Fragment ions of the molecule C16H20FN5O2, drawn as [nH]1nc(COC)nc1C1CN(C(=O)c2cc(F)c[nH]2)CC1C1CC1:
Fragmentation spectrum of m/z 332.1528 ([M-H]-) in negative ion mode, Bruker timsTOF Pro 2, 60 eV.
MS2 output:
+++ (>30%)	148.088 [C8H10N3-],178.099 [C9H12N3O-],190.124,221.141 [C11H17N4O-]
++ (5-30%)	132.083,135.081,190.119,191.131
